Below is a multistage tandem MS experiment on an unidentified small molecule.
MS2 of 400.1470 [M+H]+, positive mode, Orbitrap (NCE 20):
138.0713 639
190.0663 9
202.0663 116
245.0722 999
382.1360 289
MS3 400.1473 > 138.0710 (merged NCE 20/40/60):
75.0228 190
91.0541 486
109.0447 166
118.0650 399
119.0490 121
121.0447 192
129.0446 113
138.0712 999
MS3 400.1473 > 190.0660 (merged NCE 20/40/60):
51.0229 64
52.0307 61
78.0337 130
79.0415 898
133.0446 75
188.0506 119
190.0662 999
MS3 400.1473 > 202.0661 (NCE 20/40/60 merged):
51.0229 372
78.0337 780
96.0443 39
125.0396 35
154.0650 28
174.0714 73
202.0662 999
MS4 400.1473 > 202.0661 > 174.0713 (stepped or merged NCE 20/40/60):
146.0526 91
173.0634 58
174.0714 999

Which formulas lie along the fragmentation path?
C21H20F2N3O3+ -(C13H11FN2O3)-> C8H9FN+
C21H20F2N3O3+ -(C10H11FN2O2)-> C11H9FNO+
C21H20F2N3O3+ -(C9H11FN2O2)-> C12H9FNO+ -(CO)-> C11H9FN+
Top-ranked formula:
C21H19F2N3O3
Annotated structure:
c1ncccc1Oc1ccc(CNC(=O)NCC(O)c2ccc(F)cc2)cc1F
